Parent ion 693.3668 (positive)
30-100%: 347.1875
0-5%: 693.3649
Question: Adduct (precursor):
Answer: [2M+H]+
Question: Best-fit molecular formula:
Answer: C21H22N4O
Question: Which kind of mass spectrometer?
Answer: Bruker timsTOF Pro 2
Question: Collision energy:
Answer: 20 eV
Question: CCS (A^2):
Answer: 263.5
